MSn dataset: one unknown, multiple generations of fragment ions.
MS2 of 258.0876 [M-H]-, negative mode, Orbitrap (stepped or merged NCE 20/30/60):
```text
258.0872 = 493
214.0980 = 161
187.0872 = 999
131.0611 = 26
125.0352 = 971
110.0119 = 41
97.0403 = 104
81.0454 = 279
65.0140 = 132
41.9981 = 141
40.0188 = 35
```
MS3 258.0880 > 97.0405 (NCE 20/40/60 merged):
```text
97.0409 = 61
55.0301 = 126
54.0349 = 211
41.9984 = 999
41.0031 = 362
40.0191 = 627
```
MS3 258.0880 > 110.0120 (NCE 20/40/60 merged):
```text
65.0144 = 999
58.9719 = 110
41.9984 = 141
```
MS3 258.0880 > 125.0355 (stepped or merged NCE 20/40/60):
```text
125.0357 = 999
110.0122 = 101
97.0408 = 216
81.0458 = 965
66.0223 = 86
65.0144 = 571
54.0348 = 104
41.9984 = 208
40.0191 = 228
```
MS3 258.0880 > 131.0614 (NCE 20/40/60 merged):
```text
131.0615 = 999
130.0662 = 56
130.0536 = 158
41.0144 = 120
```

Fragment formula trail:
C13H12N3O3- -(C9H7NO2)-> C4H5N2O-
C13H12N3O3- -(C9H10NO)-> C4H2N2O2-
C13H12N3O3- -(C8H7NO)-> C5H5N2O2-
- What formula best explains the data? C13H13N3O3
- Annotated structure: Cc1ccc(NC(=O)c2cc(C(=O)O)nn2C)cc1
